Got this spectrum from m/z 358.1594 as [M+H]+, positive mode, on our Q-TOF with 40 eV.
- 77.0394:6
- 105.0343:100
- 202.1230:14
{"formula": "C19H23N3O2S", "fragments": "202.1230 C13H16NO+, 105.0343 C7H5O+, 77.0394 C6H5+", "diagnostic_ions": "105.0343 = benzoyl; 77.0394 = phenyl", "smiles": "c1csc(CN(C)C(=O)C2(C)CCCN(C(=O)c3ccccc3)C2)n1"}
